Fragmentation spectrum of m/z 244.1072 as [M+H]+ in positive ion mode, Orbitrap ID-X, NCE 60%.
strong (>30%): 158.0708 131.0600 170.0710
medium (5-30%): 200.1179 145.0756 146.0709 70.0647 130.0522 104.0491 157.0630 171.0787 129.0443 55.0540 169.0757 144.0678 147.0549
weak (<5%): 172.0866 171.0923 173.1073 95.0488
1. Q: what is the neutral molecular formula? C13H13N3O2
2. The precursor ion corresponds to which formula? C13H14N3O2+
3. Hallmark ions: 70.0647 = pyrrolinium (proline/pyrrolidine immonium)
4. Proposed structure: O=C(O)C1CCCN1c1ncnc2ccccc12
